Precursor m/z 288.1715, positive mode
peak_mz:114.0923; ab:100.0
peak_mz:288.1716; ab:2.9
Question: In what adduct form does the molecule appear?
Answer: [M+H]+
Question: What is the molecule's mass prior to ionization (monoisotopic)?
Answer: 287.1634
Question: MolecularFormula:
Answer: C16H21N3O2
Question: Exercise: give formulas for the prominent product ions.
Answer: 114.0923 C6H12NO+
Question: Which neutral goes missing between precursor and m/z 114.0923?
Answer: C10H10N2O
Question: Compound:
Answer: 1-({3-[(2-methylphenyl)methyl]-1,2,4-oxadiazol-5-yl}methyl)piperidin-3-ol
Question: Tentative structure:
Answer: Cc1ccccc1Cc1noc(CN2CCCC(O)C2)n1
Question: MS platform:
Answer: Bruker timsTOF Pro 2
Question: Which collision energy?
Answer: 20 eV
Question: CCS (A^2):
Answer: 166.9
